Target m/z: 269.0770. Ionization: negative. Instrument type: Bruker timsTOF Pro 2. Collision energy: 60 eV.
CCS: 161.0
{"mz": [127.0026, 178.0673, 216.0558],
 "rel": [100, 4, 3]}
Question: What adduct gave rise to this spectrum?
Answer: [M-H]-
Question: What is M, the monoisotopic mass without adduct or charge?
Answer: 270.0838
Question: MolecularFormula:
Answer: C12H15FN2O2S
Question: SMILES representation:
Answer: CC(C)C(Sc1ccccc1F)C(=O)NC(N)=O
